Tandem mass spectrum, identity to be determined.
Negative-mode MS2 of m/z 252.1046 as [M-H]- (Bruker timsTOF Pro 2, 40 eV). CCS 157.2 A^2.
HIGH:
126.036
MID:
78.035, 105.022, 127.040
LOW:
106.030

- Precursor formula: C13H15FNO3-
- Determine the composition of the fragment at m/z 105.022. C6H3NO-
- Loss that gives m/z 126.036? C7H10O2
- Identify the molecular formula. C13H16FNO3
- Which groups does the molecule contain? amide; phenol; benzene ring; aryl fluoride
- Assigned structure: O=C(CC1CCOCC1)Nc1c(O)cccc1F
- Name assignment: N-(2-fluoro-6-hydroxyphenyl)-2-(oxan-4-yl)acetamide
